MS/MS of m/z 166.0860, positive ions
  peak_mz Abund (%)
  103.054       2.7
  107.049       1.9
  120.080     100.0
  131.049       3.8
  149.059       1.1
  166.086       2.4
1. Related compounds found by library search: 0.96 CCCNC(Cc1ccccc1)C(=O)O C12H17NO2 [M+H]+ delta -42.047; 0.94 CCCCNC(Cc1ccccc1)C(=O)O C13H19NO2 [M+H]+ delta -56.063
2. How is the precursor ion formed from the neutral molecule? [M+H]+
3. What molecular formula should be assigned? C9H11NO2
4. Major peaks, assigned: 131.049 C9H7O+, 120.080 C8H10N+
5. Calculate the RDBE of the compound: 5
6. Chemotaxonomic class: Amino acids, peptides, and analogues
7. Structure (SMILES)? c1cccc(CC(N)C(=O)O)c1
8. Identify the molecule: L-phenylalanine
9. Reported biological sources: Caenorhabditis elegans, Escherichia coli and 27 more
10. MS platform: Orbitrap ID-X
11. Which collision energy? 20% (normalized)
